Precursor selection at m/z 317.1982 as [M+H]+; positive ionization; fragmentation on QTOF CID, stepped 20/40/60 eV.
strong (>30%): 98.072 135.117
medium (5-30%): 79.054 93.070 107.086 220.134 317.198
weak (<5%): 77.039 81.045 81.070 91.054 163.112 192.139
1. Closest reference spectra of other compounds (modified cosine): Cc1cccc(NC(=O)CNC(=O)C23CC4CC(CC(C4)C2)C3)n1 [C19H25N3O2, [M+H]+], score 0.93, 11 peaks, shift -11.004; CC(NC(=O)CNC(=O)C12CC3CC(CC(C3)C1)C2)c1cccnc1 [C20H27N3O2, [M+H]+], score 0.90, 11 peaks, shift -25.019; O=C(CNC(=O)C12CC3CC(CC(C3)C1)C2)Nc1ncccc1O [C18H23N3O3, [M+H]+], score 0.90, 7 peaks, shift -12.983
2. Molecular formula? C17H24N4O2
3. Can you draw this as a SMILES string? Cn1ccc(NC(=O)CNC(=O)C23CC4CC(CC(C4)C2)C3)n1
4. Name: 2-[(adamantan-1-yl)formamido]-N-(1-methyl-1H-pyrazol-3-yl)acetamide
